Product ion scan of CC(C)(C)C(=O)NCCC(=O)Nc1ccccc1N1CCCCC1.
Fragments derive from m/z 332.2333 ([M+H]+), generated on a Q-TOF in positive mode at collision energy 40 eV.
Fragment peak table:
mz,intensity,formula
231.1499,90,C14H19N2O+
213.1393,100,C14H17N2+
201.1395,7,C13H17N2+
189.1395,5,C12H17N2+
177.1393,58,C11H17N2+
176.1308,15,C11H16N2+
175.1237,27,C11H15N2+
173.1081,17,C11H13N2+
172.0998,5,C11H12N2+
156.1026,32,C8H14NO2+
114.0921,26,C6H12NO+
85.0654,11,C5H9O+
